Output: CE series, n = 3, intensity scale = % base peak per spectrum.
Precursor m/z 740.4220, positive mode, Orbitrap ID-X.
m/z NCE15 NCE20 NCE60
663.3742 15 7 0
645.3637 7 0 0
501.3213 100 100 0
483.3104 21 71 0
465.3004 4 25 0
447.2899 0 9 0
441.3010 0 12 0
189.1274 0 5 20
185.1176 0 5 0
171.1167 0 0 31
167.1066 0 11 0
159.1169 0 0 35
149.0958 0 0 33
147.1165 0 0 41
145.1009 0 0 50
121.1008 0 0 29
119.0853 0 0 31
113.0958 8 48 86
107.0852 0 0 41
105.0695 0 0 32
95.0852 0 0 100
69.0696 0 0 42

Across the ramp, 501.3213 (C30H45O6+) is the base peak at the low end and 95.0852 (C7H11+) at the high end.
ADDUCT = [M+NH4]+
FRAGMENTS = 663.3742 C36H55O11+, 501.3213 C30H45O6+, 483.3104 C30H43O5+, 465.3004 C30H41O4+, 441.3010 C28H41O4+, 189.1274 C13H17O+, 171.1167 C13H15+, 167.1066 C10H15O2+
FORMULA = C38H58O13
SMILES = CC(=O)OC(C)(C)CCC(=O)C(C)(O)C1C(O)CC2(C)C3CC=C4C(CC(OC5OC(CO)C(O)C(O)C5O)C(=O)C4(C)C)C3(C)C(=O)CC12C
NAME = Arvenin II
MAIN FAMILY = Cucurbitaceae
